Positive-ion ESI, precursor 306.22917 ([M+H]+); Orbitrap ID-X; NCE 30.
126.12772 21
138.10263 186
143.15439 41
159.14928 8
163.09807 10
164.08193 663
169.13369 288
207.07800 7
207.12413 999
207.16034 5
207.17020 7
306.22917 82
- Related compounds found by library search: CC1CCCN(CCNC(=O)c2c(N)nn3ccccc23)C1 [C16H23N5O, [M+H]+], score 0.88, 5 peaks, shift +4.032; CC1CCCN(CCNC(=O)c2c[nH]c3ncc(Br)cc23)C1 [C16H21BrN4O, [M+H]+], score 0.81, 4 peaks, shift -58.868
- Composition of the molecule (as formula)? C16H27N5O
- Looking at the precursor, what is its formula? C16H28N5O+
- Fragment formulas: 207.12413 C10H15N4O+; 169.13369 C9H17N2O+; 164.08193 C8H10N3O+; 143.15439 C8H19N2+; 138.10263 C7H12N3+
- Seeing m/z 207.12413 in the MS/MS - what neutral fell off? C6H13N
- Rings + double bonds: 6
- Structure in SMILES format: Cc1nn2c(c1C(=O)NCCN1CCCC(C)C1)NCCC2
